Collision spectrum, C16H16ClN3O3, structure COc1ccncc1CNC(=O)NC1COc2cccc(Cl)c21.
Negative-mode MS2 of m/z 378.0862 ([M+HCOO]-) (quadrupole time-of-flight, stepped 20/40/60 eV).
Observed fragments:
(332.0794 1.00) <C16H15ClN3O3->|(289.0743 0.82) <C15H14ClN2O2->|(168.0226 0.67) <C8H7ClNO->|(167.0126 0.12)|(123.0546 0.12) <C6H7N2O->|(131.0364 0.06)|(146.0309 0.05)|(257.0483 0.04) <C14H10ClN2O->|(290.0849 0.04)|(132.0441 0.03) <C8H6NO->|(147.0397 0.03)
